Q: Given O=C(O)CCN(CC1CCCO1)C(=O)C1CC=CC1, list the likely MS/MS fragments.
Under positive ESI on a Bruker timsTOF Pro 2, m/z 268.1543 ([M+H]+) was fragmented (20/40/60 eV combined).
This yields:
65.039, 4
67.055, 27
70.065, 7
85.065, 8
95.050, 4
96.081, 4
114.092, 43
156.102, 7
174.113, 100
250.144, 5
268.155, 57
Collision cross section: 159.5
